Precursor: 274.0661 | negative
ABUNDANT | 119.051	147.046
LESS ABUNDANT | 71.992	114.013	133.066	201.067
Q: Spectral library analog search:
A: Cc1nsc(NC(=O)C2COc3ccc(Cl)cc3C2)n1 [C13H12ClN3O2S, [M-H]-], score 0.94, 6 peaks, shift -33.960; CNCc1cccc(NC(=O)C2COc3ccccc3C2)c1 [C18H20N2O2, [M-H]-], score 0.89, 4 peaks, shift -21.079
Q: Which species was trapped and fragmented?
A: [M-H]-
Q: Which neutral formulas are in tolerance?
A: C9H16ClF2NO4 (-0.8 ppm), C13H13N3O2S (+1.9 ppm), C12H18ClNO2S (-4.7 ppm), C8H13F4N3OS (+6.7 ppm); 34 CHNOPSFCl formulas within 10 ppm
Q: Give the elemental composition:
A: C13H13N3O2S
Q: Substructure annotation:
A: amide, benzene ring
Q: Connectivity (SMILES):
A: Cc1nsc(NC(=O)C2COc3ccccc3C2)n1
Q: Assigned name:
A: N-(3-methyl-1,2,4-thiadiazol-5-yl)-3,4-dihydro-2H-1-benzopyran-3-carboxamide
Q: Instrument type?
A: Bruker timsTOF Pro 2
Q: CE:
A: 40 eV
Q: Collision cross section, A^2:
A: 163.5
